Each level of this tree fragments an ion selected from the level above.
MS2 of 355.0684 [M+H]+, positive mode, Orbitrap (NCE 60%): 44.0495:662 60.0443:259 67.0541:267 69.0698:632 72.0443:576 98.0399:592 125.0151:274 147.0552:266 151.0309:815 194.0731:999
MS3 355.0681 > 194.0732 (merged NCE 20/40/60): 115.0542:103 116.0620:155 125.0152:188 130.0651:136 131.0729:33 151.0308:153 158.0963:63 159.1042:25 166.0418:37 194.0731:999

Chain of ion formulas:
C16H17ClFN2O2S+ -(C5H4FNO2S)-> C11H13ClN+
Q: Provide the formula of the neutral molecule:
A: C16H16ClFN2O2S
Q: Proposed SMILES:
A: O=S(=O)(c1cncc(F)c1)N1CCCC1Cc1ccccc1Cl
